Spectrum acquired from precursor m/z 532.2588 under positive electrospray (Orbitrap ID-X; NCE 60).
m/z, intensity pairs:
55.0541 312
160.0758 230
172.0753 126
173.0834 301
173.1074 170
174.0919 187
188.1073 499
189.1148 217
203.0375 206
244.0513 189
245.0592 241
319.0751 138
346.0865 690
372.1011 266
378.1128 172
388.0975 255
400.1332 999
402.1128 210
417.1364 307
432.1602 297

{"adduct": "[M+H]+", "neutral_mass": "531.2513", "candidate_formulas": "C29H34ClN7O (+0.4 ppm), C25H40F2N3O3PS (+3.6 ppm), C22H38F5N5S2 (+5.0 ppm); 132 CHNOPSFCl formulas within 5 ppm", "formula": "C29H34ClN7O", "precursor_ion": "C29H35ClN7O+", "class": "Phenylpiperidines", "smiles": "COc1cc(N2CCC(N3CCN(C)CC3)CC2)ccc1Nc1ncc(Cl)c(-c2c[nH]c3ccccc23)n1", "name": "HG-14-10-04"}
